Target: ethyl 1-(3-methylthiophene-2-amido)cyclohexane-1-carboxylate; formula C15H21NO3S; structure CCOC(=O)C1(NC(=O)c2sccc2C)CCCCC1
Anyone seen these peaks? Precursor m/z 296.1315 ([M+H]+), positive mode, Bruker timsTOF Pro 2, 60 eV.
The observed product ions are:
high (>30%)	125.006
mid (5-30%)	97.011 127.003
Collision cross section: 164.8
